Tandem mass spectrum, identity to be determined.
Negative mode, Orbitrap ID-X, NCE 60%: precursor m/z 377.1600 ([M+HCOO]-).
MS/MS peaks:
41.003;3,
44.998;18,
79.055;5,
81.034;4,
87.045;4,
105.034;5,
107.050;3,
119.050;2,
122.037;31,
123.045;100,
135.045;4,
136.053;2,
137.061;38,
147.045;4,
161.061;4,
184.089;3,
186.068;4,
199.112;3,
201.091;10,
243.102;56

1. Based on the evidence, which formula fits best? C19H24O5
2. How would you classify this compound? Benzenoids > Benzene and substituted derivatives > Diphenylethers
3. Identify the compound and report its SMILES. Cc1cc(O)cc(Oc2cc(C)c(CC(O)C(C)(C)O)c(O)c2)c1
